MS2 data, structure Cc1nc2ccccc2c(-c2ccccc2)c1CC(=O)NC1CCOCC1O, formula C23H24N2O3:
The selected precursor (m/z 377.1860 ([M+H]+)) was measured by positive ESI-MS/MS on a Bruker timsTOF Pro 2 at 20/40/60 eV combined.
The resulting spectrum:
217.0897 142
230.0974 52
231.1049 76
232.1131 525
260.1079 153
278.1197 24
377.1878 999
